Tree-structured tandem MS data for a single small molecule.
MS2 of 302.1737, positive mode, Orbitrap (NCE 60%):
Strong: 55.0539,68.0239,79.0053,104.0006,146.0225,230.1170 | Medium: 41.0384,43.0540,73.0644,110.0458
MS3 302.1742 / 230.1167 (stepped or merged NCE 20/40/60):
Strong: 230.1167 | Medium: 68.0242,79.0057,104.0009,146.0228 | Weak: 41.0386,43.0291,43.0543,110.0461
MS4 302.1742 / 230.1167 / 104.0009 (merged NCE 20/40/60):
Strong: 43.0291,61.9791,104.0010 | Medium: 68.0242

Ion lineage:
C13H25ClN5O+, minus C4H8O gives C9H17ClN5+
1. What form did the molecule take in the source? [M+H]+
2. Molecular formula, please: C13H24ClN5O
3. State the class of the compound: Triazines / Aminotriazines
4. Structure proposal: CCCCCCNc1nc(Cl)nc(NC(C)(C)CO)n1
5. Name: 2-{[4-chloro-6-(hexylamino)-1,3,5-triazin-2-yl]amino}-2-methyl-1-propanol
